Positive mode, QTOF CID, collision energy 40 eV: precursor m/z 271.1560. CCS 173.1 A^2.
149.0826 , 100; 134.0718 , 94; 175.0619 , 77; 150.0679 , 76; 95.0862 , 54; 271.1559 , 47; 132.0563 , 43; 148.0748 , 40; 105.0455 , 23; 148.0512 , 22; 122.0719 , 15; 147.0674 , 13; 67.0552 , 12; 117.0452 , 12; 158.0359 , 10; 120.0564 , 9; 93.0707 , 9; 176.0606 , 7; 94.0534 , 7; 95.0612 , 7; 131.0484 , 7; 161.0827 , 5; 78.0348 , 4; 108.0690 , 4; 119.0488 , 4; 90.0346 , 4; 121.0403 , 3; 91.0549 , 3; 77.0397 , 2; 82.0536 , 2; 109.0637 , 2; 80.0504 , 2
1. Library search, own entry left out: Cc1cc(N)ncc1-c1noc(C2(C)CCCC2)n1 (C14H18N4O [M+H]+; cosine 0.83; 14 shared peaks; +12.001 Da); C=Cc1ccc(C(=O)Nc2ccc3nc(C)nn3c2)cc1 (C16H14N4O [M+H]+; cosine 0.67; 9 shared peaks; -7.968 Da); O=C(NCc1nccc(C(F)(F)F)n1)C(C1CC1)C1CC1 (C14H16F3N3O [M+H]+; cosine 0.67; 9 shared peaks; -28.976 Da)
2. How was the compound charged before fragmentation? [M+H]+
3. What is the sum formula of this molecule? C15H18N4O
4. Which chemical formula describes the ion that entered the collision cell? C15H19N4O+
5. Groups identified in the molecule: pyridine
6. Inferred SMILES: Cc1cc(N)ncc1-c1noc(C2CCCC23CC3)n1
7. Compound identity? 4-methyl-5-(5-{spiro[2.4]heptan-4-yl}-1,2,4-oxadiazol-3-yl)pyridin-2-amine
